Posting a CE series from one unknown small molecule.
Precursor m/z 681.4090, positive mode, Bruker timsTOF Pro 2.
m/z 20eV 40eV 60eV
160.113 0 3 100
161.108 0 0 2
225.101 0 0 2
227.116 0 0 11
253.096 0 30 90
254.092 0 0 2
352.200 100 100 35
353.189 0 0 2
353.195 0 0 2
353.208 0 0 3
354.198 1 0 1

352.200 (C19H27N3NaO2+) dominates at low energy and 160.113 (C11H14N+) at high energy.
Adduct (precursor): [2M+Na]+
Annotate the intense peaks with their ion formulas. 352.200 C19H27N3NaO2+, 253.096 C13H14N2NaO2+, 227.116 C12H16N2NaO+, 160.113 C11H14N+
From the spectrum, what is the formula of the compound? C19H27N3O2
Structure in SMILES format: C1(c2ccccc2)CCN(CC(=O)NC(=O)NC2CCCCC2)C1
What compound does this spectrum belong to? 1-cyclohexyl-3-[2-(3-phenylpyrrolidin-1-yl)acetyl]urea
